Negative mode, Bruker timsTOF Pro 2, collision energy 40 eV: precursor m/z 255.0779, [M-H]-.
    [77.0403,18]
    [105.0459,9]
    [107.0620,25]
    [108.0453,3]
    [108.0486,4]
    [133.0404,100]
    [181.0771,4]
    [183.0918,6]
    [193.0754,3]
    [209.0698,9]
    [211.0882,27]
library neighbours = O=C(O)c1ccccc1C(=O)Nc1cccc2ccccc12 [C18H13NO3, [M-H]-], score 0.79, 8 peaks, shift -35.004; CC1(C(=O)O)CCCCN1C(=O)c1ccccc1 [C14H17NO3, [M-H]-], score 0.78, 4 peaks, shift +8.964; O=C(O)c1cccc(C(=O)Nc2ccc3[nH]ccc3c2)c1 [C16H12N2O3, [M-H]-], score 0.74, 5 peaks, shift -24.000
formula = C14H12N2O3
fragments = 211.0882 C13H11N2O-; 133.0404 C7H5N2O-; 107.0620 C6H7N2-
smiles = Cc1ccnc(NC(=O)c2ccccc2C(=O)O)c1
